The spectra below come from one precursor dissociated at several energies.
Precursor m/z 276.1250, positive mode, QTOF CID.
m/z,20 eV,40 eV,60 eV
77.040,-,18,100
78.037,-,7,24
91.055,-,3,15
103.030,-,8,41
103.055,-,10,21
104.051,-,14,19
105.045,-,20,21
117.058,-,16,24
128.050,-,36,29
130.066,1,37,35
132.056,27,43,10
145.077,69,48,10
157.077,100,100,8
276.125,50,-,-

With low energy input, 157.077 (C10H9N2+) is the prominent product ion; with high energy input, 77.040 (C6H5+) is.
Ion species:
[M+H]+
Dominant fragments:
157.077 C10H9N2+, 145.077 C9H9N2+, 132.056 C7H6N3+, 128.050 C9H6N+, 105.045 C6H5N2+, 103.030 C6H3N2+, 77.040 C6H5+
Identify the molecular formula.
C16H13N5
Structural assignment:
N#Cc1cccnc1NCc1cnn(-c2ccccc2)c1
